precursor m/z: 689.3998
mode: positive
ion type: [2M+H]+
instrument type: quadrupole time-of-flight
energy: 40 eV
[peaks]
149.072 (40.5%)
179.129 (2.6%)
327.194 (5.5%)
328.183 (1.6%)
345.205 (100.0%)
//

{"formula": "C17H24N6O2", "smiles": "CN(C)c1ccc(C(=O)NCC2CC(c3nncn3C)CC2O)cn1"}
